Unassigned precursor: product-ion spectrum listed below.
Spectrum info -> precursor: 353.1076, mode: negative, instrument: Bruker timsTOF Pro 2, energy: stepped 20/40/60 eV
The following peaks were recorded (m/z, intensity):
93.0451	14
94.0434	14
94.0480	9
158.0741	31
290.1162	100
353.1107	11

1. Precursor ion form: [M-H]-
2. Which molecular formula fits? C18H18N4O2S
3. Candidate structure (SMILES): Cc1c(C(=O)Nc2cccc(CS(C)=O)c2)cnn1-c1ccccn1
